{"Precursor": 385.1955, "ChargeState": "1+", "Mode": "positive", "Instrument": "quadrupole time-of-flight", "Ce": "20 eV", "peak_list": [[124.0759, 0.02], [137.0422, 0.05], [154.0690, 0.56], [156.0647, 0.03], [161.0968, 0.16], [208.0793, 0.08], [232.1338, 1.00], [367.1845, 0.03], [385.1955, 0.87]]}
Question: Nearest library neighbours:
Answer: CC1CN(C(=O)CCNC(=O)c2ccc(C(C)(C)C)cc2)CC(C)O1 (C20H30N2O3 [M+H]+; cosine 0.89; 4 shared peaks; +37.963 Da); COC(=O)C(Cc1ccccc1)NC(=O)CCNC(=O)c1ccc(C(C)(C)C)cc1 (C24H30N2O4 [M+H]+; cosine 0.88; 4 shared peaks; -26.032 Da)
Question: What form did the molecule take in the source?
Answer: [M+H]+
Question: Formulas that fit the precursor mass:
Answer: C12H29N6O6P (-1.0 ppm), C22H28N2O2S (+2.8 ppm), C15H28F3N4O2P (-5.1 ppm), C16H28ClF3N4O (-5.6 ppm), C11H25F5N6O3 (-6.8 ppm); 79 CHNOPSFCl formulas within 10 ppm
Question: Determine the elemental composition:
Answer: C22H28N2O2S
Question: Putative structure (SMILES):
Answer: CC(C)(C)c1ccc(C(=O)NCCC(=O)N2CCCC2c2cccs2)cc1
